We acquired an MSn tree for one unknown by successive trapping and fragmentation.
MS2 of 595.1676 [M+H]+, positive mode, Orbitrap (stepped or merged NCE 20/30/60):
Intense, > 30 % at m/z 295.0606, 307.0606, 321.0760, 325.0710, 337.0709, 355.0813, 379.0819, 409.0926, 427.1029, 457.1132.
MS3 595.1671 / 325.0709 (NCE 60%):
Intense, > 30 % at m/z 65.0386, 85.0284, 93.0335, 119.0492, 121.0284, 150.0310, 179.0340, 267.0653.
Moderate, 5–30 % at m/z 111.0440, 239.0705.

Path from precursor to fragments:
C27H31O15+, minus C9H18O9 gives C18H13O6+
Which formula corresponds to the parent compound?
C27H30O15
Class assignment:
Flavonoids / Flavonoid glycosides
What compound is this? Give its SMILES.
O=c1cc(-c2ccc(O)cc2)oc2c(C3OC(CO)C(O)C(O)C3O)c(O)c(C3OC(CO)C(O)C(O)C3O)c(O)c12
What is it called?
Vicenin 2
Found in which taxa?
Passiflora incarnata, Citrus reticulata, Citrus deliciosa and 82 more
